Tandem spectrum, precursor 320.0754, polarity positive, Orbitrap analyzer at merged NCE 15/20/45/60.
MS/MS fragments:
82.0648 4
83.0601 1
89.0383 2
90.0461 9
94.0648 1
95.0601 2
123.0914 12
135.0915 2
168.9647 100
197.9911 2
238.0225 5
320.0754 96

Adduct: [M+H]+
Neutral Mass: 319.0684
Precursor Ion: C15H19BrN3+
Fragments: 238.0225 C11H13BrN+, 168.9647 C7H6Br+, 123.0914 C7H11N2+, 90.0461 C7H6+, 82.0648 C5H8N+
Formula: C15H18BrN3
Rdbe: 8
Groups: tertiary amine, benzene ring, imidazole, aryl bromide
Smiles: Cc1nccn1CC1CN(Cc2ccccc2Br)C1
